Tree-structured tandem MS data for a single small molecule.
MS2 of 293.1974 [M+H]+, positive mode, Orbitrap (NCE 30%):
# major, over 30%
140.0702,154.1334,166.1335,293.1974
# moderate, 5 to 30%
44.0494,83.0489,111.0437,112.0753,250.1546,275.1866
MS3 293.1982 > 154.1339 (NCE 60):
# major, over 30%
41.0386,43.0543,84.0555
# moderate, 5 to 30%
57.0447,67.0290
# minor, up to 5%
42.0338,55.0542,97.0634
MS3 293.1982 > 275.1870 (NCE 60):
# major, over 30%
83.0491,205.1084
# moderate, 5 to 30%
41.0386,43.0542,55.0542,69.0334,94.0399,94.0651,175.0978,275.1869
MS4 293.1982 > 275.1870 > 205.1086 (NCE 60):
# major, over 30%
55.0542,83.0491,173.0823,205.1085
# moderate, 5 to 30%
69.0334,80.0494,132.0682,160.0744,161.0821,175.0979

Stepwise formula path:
C15H25N4O2+ -(C7H9NO2)-> C8H16N3+
C15H25N4O2+ -(H2O)-> C15H23N4O+ -(C5H10)-> C10H13N4O+
Q: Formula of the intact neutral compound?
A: C15H24N4O2
Q: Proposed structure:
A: CC(C)CCn1ccc(NC(=O)C23CNCC2COC3)n1
